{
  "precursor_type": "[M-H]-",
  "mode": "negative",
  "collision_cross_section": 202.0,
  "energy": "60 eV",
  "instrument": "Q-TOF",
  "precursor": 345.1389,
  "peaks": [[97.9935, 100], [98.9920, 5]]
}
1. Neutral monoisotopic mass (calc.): 346.1463
2. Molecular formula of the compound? C17H22N4O2S
3. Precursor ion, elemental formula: C17H21N4O2S-
4. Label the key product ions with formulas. 97.9935 C3H2N2S-
5. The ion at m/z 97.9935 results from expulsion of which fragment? C14H19N2O2
6. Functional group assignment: amide, urea, benzene ring, thiazole
7. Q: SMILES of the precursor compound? CNC(=O)C(C)(C)CNC(=O)Nc1nc(Cc2ccccc2)cs1
